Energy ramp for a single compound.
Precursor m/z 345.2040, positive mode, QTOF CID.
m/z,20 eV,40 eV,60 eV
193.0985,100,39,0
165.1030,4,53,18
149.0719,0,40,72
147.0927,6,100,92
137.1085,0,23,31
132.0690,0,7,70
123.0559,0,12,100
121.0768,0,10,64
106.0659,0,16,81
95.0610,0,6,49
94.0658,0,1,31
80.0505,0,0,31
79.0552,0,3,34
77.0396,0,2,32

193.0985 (C10H13N2O2+) dominates at low energy and 123.0559 (C6H7N2O+) at high energy.
Adduct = [M+H]+
Formula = C17H24N6O2
Smiles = Cn1cc(C(=O)N2CCCC(n3ccnn3)C2)c(C2CCOCC2)n1
